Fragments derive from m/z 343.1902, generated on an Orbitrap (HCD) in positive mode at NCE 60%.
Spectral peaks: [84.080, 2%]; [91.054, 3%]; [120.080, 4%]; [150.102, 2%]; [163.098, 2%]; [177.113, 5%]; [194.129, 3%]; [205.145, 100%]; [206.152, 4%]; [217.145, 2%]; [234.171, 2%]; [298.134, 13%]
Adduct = [M+H]+
Formula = C14H26N6O2S
Groups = aniline nitrogen, sulfonamide, piperidine, pyrimidine
Smiles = N(CCNc1nc(C)cc(N2CCCCC2)n1)S(=O)(=O)N(C)C
